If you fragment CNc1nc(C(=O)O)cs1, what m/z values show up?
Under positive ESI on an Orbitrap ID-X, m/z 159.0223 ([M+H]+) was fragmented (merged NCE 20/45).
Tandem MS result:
BIG PEAKS [above 30% of base peak]: 42.034 79.021 159.022 [C5H7N2O2S+] | MID-SIZE PEAKS [5-30%]: 61.010 63.998 69.045 71.990 83.990 [C3H2NS+] 113.017 [C4H5N2S+] 141.012 [C5H5N2OS+]
